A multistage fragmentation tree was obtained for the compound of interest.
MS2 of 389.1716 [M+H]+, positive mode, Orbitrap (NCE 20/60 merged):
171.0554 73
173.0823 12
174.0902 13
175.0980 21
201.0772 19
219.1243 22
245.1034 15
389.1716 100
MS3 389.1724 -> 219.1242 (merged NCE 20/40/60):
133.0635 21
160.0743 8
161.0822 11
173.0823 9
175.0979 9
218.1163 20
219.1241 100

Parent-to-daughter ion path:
C21H21N6O2+ -(C10H6N2O)-> C11H15N4O+
1. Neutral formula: C21H20N6O2
2. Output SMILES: c1(C(=O)Nc2ccc3nc(N4CCOCC4)[nH]c3c2)cn[nH]c1-c1ccccc1
3. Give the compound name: N-[2-(morpholin-4-yl)-1H-1,3-benzodiazol-5-yl]-3-phenyl-1H-pyrazole-4-carboxamide
